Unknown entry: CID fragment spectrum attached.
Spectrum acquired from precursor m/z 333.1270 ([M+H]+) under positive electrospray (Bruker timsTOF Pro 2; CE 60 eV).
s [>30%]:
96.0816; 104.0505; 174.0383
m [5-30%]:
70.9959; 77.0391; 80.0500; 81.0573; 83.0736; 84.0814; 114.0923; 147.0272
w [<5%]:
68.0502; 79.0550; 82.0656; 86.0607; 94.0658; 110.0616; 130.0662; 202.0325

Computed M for [M+H]+: 333.1270 - 1.0073 = 332.1197
Mass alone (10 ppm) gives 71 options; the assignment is C17H20N2O3S, error +0.8 ppm, RDBE 9.
Diagnostic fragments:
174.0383 C10H8NS+, loss of C7H13NO3
114.0923 C6H12NO+, loss of C11H9NO2S
104.0505 C7H6N+, loss of C10H15NO3S
96.0816 C6H10N+, loss of C11H11NO3S
84.0814 C5H10N+, loss of C12H11NO3S; tetrahydropyridinium (piperidine type)
Candidate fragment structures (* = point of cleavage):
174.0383 *Cc1csc(-c2ccccc2)n1
Thus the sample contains 1-[3-hydroxy-3-(hydroxymethyl)piperidin-1-yl]-2-(2-phenyl-1,3-thiazol-4-yl)ethan-1-one (C17H20N2O3S), drawn as O=C(Cc1csc(-c2ccccc2)n1)N1CCCC(O)(CO)C1.
